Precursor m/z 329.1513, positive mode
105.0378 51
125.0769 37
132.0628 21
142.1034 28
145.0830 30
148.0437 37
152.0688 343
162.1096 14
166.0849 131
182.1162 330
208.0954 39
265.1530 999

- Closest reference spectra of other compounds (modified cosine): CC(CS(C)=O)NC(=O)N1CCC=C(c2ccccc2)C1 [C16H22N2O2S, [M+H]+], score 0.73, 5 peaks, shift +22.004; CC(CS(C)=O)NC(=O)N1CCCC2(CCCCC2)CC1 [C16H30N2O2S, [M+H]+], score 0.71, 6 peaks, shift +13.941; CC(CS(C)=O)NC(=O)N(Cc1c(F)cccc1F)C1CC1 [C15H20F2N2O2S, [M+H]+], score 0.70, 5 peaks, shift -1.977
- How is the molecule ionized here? [M+H]+
- Candidate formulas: C13H23F3N2O2S (+2.4 ppm), C16H22F2N2OS (+5.9 ppm), C12H21N6O3P (+8.4 ppm), C19H21FN2S (+9.4 ppm), C11H17FN8O3 (+9.9 ppm); 50 CHNOPSFCl formulas within 10 ppm
- Deduce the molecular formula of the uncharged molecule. C13H23F3N2O2S
- SMILES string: C1CC(C(F)(F)F)C(C)(C)CN1C(=O)NC(C)CS(C)=O
- MS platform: Bruker timsTOF Pro 2
- CE: 40 eV
- Collision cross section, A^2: 170.4
